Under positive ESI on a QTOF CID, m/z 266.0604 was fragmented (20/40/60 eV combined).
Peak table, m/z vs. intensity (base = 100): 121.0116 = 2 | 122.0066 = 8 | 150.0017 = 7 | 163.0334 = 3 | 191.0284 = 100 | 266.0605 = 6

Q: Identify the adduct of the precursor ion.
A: [M+H]+
Q: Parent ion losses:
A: C2H5NO2 (glycine) to 191.0284
Q: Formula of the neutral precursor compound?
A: C11H11N3O3S
Q: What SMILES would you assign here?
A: O=C(NCC(=O)O)c1cn(C)nc1-c1cccs1
